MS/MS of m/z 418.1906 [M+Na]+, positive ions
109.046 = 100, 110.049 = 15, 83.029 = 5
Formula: C23H26FN3O2
Groups: tertiary amine; benzene ring; aryl fluoride
Smiles: Cc1ccccc1Cc1noc(CN(Cc2ccc(F)cc2)C2CCOCC2)n1
Instrument: Bruker timsTOF Pro 2
Collision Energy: 60 eV
Ccs: 182.2
